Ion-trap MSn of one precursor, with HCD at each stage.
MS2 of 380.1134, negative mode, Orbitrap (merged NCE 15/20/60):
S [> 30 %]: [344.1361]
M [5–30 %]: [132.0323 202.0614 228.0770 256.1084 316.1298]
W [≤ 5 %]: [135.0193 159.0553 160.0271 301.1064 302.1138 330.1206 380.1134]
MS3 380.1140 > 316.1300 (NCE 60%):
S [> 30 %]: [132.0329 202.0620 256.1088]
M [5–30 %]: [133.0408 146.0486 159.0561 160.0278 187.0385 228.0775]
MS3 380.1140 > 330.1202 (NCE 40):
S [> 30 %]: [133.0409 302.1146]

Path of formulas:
C16H19ClN5O4- -(CH3Cl)-> C15H16N5O4-
Adduct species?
[M+Cl]-
Formula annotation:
C16H19N5O4
Output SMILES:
COc1ccc(C(=O)NC2CCC(C(=O)O)CC2)cc1-n1cnnn1
